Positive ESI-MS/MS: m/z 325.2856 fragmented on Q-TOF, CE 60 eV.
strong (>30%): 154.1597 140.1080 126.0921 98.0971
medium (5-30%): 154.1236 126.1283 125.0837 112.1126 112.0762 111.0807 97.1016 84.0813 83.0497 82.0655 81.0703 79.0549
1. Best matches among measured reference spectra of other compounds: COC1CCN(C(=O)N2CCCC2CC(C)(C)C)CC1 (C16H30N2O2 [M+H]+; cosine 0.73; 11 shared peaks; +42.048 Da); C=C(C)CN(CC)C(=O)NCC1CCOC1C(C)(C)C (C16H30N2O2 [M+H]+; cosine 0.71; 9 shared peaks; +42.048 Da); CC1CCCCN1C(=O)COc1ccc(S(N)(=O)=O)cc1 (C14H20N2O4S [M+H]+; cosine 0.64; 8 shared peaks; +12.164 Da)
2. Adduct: [M+H]+
3. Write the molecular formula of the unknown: C19H36N2O2
4. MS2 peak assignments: 154.1597 C10H20N+; 154.1236 C9H16NO+; 140.1080 C8H14NO+; 126.0921 C7H12NO+; 98.0971 C6H12N+
5. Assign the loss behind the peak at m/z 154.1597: C9H17NO2
6. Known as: 3-(2,2-dimethylpropyl)-N-{2-[1-(methoxymethyl)cyclopropyl]ethyl}-2,2-dimethylpyrrolidine-1-carboxamide
7. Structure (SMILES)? COCC1(CCNC(=O)N2CCC(CC(C)(C)C)C2(C)C)CC1
